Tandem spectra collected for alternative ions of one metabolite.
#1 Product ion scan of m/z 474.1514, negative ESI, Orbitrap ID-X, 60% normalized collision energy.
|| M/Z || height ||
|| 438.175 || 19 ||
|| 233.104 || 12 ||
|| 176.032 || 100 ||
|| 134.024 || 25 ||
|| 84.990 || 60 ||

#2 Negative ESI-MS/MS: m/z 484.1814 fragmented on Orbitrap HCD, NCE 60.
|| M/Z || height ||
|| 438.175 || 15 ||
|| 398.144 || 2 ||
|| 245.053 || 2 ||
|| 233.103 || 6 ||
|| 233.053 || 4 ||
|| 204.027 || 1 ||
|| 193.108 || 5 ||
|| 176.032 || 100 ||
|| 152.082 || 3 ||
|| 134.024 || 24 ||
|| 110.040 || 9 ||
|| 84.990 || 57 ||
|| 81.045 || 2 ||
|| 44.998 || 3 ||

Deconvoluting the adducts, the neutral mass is 439.1820 from 474.1514 as [M+Cl]-; 439.1832 from 484.1814 as [M+HCOO]-.
What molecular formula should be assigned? C20H24F3N5O3. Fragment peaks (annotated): from the [M+Cl]- precursor, 438.175 C20H23F3N5O3-; 84.990 CF3O-. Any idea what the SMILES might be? n1(C2CC2)c(C2CCN(CC(=O)Nc3ccc(OC(F)(F)F)cc3)CC2)nn(C)c1=O.
